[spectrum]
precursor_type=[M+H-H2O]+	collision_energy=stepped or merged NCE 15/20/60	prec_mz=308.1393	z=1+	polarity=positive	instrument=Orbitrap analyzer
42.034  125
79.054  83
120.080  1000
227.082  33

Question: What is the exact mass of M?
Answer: 325.1426
Question: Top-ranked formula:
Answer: C18H19N3O3
Question: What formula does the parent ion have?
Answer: C18H18N3O2+
Question: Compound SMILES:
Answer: Cn1cccc1C(O)CCNC(=O)c1cc(-c2ccccc2)on1
